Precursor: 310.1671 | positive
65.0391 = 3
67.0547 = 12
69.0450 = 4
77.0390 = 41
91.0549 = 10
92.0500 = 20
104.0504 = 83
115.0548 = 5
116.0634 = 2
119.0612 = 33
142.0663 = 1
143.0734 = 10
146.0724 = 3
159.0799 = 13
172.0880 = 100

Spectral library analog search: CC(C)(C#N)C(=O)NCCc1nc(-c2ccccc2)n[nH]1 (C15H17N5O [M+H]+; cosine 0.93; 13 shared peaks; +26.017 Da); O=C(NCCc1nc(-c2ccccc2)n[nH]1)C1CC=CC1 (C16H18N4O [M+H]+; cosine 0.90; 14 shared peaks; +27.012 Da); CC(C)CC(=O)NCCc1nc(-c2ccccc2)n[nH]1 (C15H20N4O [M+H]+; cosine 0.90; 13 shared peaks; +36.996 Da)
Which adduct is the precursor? [M+H]+
What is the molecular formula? C17H19N5O
Which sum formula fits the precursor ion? C17H20N5O+
Note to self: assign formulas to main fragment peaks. 172.0880 C10H10N3+, 119.0612 C7H7N2+, 104.0504 C7H6N+, 92.0500 C6H6N+, 77.0390 C6H5+, 69.0450 C3H5N2+, 67.0547 C5H7+, 65.0391 C5H5+
IHD? 11
Any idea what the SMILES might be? N#CC1(C(=O)NCCc2nc(-c3ccccc3)n[nH]2)CCCC1
Name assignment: 1-cyano-N-[2-(3-phenyl-1H-1,2,4-triazol-5-yl)ethyl]cyclopentane-1-carboxamide
Instrument: Bruker timsTOF Pro 2
Collision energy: 60 eV
Collision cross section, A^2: 178.3
